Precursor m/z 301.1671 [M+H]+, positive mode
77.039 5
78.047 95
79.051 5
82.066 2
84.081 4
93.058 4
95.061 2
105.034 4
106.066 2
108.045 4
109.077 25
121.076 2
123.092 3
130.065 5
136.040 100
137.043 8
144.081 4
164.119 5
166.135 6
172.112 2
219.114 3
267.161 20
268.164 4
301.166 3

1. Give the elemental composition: C16H20N4O2
2. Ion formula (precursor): C16H21N4O2+
3. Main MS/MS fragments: 267.161 C16H19N4+; 166.135 C9H16N3+; 136.040 C7H6NO2+; 109.077 C6H9N2+; 78.047 C6H6+
4. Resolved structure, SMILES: c1(CN2CCC(c3ccnn3C)CC2)ccccc1[N+](=O)[O-]
5. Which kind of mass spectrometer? Bruker timsTOF Pro 2
6. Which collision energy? 40 eV
